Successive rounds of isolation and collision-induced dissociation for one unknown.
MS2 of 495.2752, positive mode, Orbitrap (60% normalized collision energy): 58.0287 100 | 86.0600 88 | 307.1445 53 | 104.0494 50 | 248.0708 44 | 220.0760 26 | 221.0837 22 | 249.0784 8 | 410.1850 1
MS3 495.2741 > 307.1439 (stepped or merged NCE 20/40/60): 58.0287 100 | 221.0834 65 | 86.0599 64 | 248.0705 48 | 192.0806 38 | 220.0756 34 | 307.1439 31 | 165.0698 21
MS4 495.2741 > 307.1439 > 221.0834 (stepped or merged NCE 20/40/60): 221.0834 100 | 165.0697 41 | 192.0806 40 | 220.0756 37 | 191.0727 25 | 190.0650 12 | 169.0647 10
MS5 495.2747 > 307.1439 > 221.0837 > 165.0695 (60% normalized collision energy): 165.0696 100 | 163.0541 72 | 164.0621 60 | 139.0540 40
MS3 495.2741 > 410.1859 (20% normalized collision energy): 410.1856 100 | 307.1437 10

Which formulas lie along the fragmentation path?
C31H35N4O2+ -(C5H11N)-> C26H24N3O2+
adduct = [M+H]+
formula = C31H34N4O2
smiles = CCN(C)C(=O)c1ccc2c(C(=Nc3ccc(CN4CCCCC4)cc3)c3ccccc3)c(O)[nH]c2c1
